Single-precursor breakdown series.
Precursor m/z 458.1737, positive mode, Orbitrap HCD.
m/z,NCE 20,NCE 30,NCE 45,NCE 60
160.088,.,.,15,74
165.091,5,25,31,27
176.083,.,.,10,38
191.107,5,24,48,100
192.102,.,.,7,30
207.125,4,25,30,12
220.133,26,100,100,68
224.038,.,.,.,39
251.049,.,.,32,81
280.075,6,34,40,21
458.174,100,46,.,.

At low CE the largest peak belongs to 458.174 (C23H28N3O5S+); by high CE, 191.107 (C12H15O2+) is largest.
{"adduct": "[M+H]+", "fragments": "280.075 C12H14N3O3S+; 220.133 C13H18NO2+; 207.125 C12H17NO2+; 192.102 C11H14NO2+; 191.107 C12H15O2+; 176.083 C11H12O2+; 165.091 C10H13O2+; 160.088 C11H12O+", "formula": "C23H27N3O5S", "smiles": "CCOC(=O)c1sc2nc(CN3CCc4cc(OC)c(OC)cc4C3C)[nH]c(=O)c2c1C"}
